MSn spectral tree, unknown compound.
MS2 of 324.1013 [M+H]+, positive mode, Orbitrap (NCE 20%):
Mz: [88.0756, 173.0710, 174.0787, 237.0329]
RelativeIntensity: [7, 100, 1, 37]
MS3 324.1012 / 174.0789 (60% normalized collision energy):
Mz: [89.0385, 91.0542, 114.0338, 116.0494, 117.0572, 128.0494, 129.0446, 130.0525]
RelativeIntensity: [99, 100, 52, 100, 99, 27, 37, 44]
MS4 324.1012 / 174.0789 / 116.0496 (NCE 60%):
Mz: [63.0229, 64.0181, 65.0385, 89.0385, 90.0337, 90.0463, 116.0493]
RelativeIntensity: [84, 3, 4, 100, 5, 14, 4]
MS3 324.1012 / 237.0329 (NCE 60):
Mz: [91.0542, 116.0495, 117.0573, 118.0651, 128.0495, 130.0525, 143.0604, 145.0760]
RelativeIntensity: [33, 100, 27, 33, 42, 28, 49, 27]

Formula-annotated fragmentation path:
C14H18N3O4S+, minus C4H8NO3S gives C10H10N2O+, minus C2H4NO gives C8H6N+
C14H18N3O4S+, minus C4H9NO gives C10H9N2O3S+
What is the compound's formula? C14H17N3O4S. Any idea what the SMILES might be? COc1ccc2cccc(NS(=O)(=O)N3CCOCC3)c2n1.
